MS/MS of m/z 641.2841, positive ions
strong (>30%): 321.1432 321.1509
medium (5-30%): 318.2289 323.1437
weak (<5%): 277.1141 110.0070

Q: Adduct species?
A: [2M+H]+
Q: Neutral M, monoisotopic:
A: 320.1372
Q: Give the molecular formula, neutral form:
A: C16H20N2O5
Q: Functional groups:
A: carboxylic acid; amide; pyridine; pyrrolidine
Q: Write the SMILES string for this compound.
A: CC(Oc1cccnc1)C(=O)N1CC2COCCC2(C(=O)O)C1
Q: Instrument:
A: Bruker timsTOF Pro 2
Q: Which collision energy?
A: 20 eV
